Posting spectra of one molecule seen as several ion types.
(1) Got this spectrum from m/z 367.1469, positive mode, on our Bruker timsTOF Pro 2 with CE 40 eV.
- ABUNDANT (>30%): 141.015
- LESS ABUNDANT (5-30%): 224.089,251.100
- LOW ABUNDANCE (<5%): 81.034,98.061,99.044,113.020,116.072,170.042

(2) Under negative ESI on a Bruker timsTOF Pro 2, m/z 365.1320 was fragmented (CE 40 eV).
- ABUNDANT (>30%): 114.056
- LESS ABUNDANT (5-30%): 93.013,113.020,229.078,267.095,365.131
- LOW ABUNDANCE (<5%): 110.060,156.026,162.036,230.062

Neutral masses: 366.1396 from 367.1469 as [M+H]+, 366.1393 from 365.1320 as [M-H]-.
formula	C18H20F2N2O4
fragments	from the [M-H]- precursor, 267.095 C13H13F2N2O2-; 229.078 C13H10FN2O-; 114.056 C5H8NO2-; 113.020 C6H3F2-; 93.013 C6H2F-
name	1-({[1-(2,4-difluorobenzoyl)piperidin-4-yl]formamido}methyl)cyclopropane-1-carboxylic acid
smiles	O=C(NCC1(C(=O)O)CC1)C1CCN(C(=O)c2ccc(F)cc2F)CC1
